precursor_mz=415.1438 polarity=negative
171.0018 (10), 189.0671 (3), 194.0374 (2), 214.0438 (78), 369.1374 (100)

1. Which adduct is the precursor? [M+HCOO]-
2. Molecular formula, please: C18H24ClFN2O3
3. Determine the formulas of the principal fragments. 369.1374 C18H23ClFN2O3-; 214.0438 C10H10ClFNO-; 171.0018 C8H5ClFO-
4. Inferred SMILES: CCC(NC(=O)N1CCOC(c2ccc(F)c(Cl)c2)C1)C1CCCO1
5. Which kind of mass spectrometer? Bruker timsTOF Pro 2
6. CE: 20 eV
7. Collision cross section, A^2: 197.8
